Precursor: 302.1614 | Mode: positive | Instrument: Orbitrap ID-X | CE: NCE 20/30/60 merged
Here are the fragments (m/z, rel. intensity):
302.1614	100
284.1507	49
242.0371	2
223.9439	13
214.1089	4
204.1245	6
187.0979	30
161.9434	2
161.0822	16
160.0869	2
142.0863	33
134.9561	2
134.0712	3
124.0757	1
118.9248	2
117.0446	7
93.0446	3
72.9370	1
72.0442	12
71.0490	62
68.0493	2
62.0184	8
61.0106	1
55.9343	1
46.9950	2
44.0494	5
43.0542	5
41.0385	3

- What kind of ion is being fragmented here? [M+H]+
- Neutral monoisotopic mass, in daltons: 301.1539
- Which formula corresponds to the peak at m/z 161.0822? C8H9N4+
- Proposed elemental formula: C15H19N5O2
- Structure, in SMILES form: c1cccn1-c1cc(NCCNC(=O)C2CCCO2)ncn1
